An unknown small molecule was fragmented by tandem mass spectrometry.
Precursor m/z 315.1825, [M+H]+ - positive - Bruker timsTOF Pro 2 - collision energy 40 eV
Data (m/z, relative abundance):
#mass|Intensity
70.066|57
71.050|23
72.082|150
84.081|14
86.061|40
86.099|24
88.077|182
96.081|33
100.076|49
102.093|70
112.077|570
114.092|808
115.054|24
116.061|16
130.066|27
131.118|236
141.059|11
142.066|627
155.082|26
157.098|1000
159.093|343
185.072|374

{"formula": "C17H22N4O2", "groups": "tertiary amine, urea, benzene ring, pyridine, morpholine", "smiles": "CN1CCOC(CNC(=O)NCc2ccc3ncccc3c2)C1"}
